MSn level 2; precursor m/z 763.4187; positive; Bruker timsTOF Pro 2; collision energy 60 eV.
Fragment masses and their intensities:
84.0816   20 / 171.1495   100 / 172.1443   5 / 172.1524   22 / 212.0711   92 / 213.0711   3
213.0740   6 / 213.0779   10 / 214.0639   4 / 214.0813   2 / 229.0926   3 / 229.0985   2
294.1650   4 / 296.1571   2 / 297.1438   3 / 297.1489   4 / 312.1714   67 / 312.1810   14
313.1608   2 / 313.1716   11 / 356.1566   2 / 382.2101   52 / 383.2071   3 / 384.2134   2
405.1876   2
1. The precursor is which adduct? [2M+H]+
2. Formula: C22H27N3O3
3. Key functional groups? amide; benzene ring; pyridine; piperidine
4. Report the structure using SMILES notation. CCCC(=O)NC1CCCN(C(=O)c2cc(-c3ccccc3)c(C)[nH]c2=O)C1
